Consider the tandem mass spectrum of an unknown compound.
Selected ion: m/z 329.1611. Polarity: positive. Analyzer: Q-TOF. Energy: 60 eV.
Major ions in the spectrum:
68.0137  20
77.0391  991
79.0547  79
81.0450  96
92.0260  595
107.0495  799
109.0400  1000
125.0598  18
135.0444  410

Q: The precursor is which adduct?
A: [M+H]+
Q: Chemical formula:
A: C17H20N4O3
Q: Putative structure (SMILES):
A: COc1cccc(C(=O)N2CCN(C(=O)c3nc[nH]c3C)CC2)c1
Q: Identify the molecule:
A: 1-(3-methoxybenzoyl)-4-(5-methyl-1H-imidazole-4-carbonyl)piperazine
